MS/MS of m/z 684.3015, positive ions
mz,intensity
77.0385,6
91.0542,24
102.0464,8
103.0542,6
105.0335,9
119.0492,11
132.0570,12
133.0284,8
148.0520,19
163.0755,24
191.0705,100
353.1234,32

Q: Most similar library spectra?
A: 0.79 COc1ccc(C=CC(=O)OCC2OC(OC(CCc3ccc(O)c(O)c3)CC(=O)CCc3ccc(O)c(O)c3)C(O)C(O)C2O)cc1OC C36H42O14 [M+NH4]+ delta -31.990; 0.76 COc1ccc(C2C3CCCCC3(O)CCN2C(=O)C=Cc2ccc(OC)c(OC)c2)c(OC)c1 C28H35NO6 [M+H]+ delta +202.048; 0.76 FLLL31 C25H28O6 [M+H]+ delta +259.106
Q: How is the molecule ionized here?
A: [M+NH4]+
Q: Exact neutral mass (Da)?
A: 666.2676
Q: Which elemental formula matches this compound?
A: C36H42O12
Q: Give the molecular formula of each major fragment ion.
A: 353.1234 C17H21O8+, 191.0705 C11H11O3+, 163.0755 C10H11O2+, 148.0520 C9H8O2+, 91.0542 C7H7+
Q: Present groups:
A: ester, ketone, phenol, alcohol, methoxy, glycoside, benzene ring
Q: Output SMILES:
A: COc1ccc(C=CC(=O)OCC2OC(OC(CCc3ccc(O)cc3)CC(=O)CCc3ccc(O)cc3)C(O)C(O)C2O)cc1OC
Q: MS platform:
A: Orbitrap ID-X, MSn scans merged into one pseudo-MS2
Q: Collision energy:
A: merged NCE 15/20/40/60
